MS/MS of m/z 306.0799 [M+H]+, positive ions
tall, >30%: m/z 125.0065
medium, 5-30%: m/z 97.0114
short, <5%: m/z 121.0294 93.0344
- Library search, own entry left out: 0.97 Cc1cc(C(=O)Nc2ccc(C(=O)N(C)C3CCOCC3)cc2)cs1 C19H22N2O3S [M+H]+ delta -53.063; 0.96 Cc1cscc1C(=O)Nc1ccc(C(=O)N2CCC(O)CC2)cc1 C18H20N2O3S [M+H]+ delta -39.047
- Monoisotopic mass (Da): 305.0722
- Which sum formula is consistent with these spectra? C15H15NO4S
- Note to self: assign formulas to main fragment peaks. 125.0065 C6H5OS+; 97.0114 C5H5S+
- Which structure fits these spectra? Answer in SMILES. Cc1ccc(C(=O)NCCOc2ccc(C(=O)O)cc2)s1
- Instrument: Bruker timsTOF Pro 2
- CE: 60 eV
- Collision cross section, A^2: 174.4
